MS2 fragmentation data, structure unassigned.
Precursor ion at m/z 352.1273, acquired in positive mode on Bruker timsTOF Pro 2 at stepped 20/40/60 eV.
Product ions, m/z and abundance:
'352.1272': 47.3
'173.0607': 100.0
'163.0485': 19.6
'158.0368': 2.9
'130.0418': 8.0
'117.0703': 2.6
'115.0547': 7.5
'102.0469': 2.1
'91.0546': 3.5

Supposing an [M+H]+ ion, M works out to 352.1273 - 1.0073 = 351.1200 Da.
Mass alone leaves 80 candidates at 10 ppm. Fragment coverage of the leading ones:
C10H16F3N9S -0.4 ppm, 100%
C12H14FN9O3 -1.0 ppm, 100%
C17H16F3N3O2 +1.6 ppm, 100%
C15H13N9O2 +2.3 ppm, 100%
Tied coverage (C17H16F3N3O2 / C15H13N9O2). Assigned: C17H16F3N3O2 | +1.6 ppm | RDBE 10
Annotated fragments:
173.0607 C11H9O2+, loss of C6H8F3N3
163.0485 C6H6F3N2+, loss of C11H11NO2
115.0547 C9H7+, loss of C8H10F3N3O2
91.0546 C7H7+, loss of C10H10F3N3O2; benzyl/tropylium
Substructures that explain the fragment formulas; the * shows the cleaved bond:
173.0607 *C(=O)c1coc2ccc(CC)cc12
163.0485 *Cc1nccn1CC(F)(F)F
Matched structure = 5-ethyl-N-{[1-(2,2,2-trifluoroethyl)-1H-imidazol-2-yl]methyl}-1-benzofuran-3-carboxamide, C17H16F3N3O2, CCc1ccc2occ(C(=O)NCc3nccn3CC(F)(F)F)c2c1
